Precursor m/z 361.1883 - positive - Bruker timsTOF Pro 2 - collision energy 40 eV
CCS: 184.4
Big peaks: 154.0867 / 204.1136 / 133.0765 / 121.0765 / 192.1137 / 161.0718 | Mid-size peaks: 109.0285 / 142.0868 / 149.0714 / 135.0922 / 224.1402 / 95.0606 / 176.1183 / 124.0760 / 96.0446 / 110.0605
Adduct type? [M+H]+. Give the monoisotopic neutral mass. 360.1798. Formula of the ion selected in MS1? C18H25N4O4+. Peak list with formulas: 204.1136 C11H14N3O+; 192.1137 C10H14N3O+; 154.0867 C8H12NO2+; 133.0765 C8H9N2+; 121.0765 C7H9N2+. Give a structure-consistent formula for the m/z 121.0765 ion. C7H9N2+. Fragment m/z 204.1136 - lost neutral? C7H11NO3. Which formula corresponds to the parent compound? C18H24N4O4. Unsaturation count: 9. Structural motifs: amide, lactam, methoxy, furan, pyrazole. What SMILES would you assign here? COCCN1C(=O)CC(CNC(=O)c2cocc2C)C1c1cnn(C)c1.
